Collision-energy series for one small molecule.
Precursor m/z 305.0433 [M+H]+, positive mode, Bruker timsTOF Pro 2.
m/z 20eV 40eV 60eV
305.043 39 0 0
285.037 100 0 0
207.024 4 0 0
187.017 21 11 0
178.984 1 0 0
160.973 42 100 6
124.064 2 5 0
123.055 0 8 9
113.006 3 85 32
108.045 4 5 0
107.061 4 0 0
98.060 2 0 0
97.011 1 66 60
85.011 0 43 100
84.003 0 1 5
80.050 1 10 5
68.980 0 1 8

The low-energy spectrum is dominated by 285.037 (C11H13N2O3S2+), the high-energy spectrum by 85.011 (C4H5S+).
FRAGMENTS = 285.037 C11H13N2O3S2+, 187.017 C6H7N2O3S+, 160.973 C5H5O2S2+, 97.011 C5H5S+, 85.011 C4H5S+, 80.050 C5H6N+
FORMULA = C11H13FN2O3S2
SMILES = Cc1ccsc1S(=O)(=O)Nc1cc(C(C)(C)F)on1
NAME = N-[5-(2-fluoropropan-2-yl)-1,2-oxazol-3-yl]-3-methylthiophene-2-sulfonamide
